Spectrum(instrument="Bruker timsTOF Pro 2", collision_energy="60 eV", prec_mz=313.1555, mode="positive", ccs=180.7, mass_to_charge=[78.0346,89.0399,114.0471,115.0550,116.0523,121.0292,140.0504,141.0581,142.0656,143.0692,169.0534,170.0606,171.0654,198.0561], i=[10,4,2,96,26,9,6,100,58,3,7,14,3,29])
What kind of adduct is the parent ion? [M+H]+. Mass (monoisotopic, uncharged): 312.1474. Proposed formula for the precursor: C18H21N2O3+. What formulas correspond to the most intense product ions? 198.0561 C12H8NO2+, 142.0656 C10H8N+, 141.0581 C10H7N+. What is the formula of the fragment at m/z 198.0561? C12H8NO2+. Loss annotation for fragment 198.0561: C6H13NO. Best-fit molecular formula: C18H20N2O3. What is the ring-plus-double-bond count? 10. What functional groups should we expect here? amide; benzene ring; pyridine; pyrrolidine. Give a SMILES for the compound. CCOC1CCN(C(=O)c2ccc(Oc3cccnc3)cc2)C1.
